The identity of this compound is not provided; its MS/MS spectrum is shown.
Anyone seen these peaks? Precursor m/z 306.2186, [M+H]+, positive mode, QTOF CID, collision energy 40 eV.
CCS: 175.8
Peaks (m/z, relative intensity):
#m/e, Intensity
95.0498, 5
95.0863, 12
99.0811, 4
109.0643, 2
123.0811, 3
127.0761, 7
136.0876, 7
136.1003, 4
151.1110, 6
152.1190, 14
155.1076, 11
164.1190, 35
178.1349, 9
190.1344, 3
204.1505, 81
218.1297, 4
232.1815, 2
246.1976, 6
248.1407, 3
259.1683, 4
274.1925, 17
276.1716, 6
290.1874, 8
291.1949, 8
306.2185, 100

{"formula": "C17H27N3O2", "smiles": "COC(=O)C1CCN(c2ccnc(C(C)(C)C)n2)C1C(C)C", "name": "methyl (2S,3S)-1-(2-tert-butylpyrimidin-4-yl)-2-(propan-2-yl)pyrrolidine-3-carboxylate"}
